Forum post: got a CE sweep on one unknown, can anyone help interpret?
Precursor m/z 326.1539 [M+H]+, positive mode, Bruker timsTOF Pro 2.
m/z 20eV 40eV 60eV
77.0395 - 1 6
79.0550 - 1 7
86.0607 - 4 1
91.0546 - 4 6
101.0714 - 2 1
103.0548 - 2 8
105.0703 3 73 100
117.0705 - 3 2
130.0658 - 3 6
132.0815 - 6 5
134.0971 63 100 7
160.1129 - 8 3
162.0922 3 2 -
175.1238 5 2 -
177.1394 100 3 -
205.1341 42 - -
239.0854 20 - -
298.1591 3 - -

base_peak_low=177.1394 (C11H17N2+); base_peak_high=105.0703 (C8H9+)
1. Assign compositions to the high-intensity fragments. 239.0854 C11H15N2O2S+, 205.1341 C12H17N2O+, 177.1394 C11H17N2+, 134.0971 C9H12N+, 105.0703 C8H9+
2. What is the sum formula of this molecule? C15H23N3O3S
3. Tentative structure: CC(C)NS(=O)(=O)N1CCCNC(=O)C1Cc1ccccc1
